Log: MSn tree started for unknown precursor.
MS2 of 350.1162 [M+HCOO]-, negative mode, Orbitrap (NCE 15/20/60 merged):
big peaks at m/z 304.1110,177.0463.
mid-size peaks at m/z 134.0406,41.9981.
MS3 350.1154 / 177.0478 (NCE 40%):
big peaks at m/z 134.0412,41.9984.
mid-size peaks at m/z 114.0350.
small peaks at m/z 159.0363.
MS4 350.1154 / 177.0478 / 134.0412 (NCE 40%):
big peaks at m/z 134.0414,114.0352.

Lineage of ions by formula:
C16H17FN3O5-, minus C7H11NO4 gives C9H6FN2O-, minus CHNO gives C8H5FN-
Formula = C15H16FN3O3
Smiles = NC(=O)C1(O)CCN(C(=O)c2cc3c(F)cccc3[nH]2)CC1
